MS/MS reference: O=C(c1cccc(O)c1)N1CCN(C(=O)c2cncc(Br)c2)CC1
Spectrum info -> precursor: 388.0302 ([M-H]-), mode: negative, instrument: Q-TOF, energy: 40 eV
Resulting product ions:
INTENSE:
78.920 [Br-] 155.946 [C5H3BrN-] 162.055 [C9H8NO2-] 224.967 [C8H6BrN2O-]
MODERATE:
93.035 [C6H5O-] 145.039 186.058 [C11H8NO2-] 231.076 [C12H11N2O3-] 373.007 [C16H12BrN3O3-]
FAINT:
118.031 [C7H4NO-] 136.039 [C7H6NO2-] 199.054 218.089
CCS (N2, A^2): 191.7
